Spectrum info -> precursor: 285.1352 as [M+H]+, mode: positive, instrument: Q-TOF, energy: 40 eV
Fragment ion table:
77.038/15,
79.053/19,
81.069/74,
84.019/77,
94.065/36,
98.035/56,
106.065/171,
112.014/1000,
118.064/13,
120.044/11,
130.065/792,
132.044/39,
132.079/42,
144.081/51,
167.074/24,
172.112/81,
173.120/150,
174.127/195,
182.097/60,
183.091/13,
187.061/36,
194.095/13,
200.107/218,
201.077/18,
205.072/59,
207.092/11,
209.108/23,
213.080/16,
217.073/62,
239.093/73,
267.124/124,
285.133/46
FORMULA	C15H16N4O2
GROUPS	amide, benzene ring
SMILES	O=C(c1nc(=O)[nH][nH]1)N1CC2(CCCC2)c2ccccc21
